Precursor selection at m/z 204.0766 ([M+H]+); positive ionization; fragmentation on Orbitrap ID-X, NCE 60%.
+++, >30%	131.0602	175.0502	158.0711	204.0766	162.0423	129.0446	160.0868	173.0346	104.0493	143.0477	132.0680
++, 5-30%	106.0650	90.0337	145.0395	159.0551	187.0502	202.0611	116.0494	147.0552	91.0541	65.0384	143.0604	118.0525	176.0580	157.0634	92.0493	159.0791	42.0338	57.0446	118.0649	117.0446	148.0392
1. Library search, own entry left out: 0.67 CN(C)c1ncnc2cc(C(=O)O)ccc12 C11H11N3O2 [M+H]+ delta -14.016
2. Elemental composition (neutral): C10H9N3O2
3. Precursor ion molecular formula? C10H10N3O2+
4. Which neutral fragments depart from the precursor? CO2 (carbon dioxide) to 160.0868; CH2O2 (formic acid (or H2O + CO)) to 158.0711
5. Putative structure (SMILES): n1cnc2cc(C(=O)O)ccc2c1NC
